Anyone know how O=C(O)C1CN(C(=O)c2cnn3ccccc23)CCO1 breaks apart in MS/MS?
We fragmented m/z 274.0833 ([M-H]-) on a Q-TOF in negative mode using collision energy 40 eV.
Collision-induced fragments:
- 117.046 (100) C7H5N2-
- 130.051 (55) C5H8NO3-
- 156.056 (21) C9H6N3-
- 142.040 (18) C8H4N3-
